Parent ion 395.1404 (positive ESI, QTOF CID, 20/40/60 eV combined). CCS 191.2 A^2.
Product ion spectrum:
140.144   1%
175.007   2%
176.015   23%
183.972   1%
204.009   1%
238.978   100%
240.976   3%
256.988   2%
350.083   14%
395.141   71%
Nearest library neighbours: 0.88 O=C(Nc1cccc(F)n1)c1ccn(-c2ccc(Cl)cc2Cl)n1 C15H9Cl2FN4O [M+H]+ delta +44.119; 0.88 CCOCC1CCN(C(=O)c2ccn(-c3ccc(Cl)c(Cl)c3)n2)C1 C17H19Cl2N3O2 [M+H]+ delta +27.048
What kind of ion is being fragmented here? [M+H]+
Top-ranked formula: C19H24Cl2N4O
Precursor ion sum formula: C19H25Cl2N4O+
Best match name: (2-{1-[1-(3,4-dichlorophenyl)-1H-pyrazole-3-carbonyl]piperidin-4-yl}ethyl)dimethylamine
Inferred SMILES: CN(C)CCC1CCN(C(=O)c2ccn(-c3ccc(Cl)c(Cl)c3)n2)CC1
